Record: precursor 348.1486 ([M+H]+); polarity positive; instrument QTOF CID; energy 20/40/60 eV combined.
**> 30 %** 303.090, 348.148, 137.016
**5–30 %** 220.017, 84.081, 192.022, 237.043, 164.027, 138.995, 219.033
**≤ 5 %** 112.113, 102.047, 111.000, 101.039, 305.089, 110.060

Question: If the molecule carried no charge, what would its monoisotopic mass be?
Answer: 347.1401
Question: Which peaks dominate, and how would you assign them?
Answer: 303.090 C16H16ClN2O2+, 237.043 C11H10ClN2O2+, 220.017 C11H7ClNO2+, 192.022 C10H7ClNO+, 84.081 C5H10N+
Question: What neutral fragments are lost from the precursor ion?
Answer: C2H7N (dimethylamine or ethylamine) to 303.090
Question: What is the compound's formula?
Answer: C18H22ClN3O2
Question: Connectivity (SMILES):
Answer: C1(NC(=O)Cc2coc(-c3ccc(Cl)cc3)n2)CCCC1N(C)C
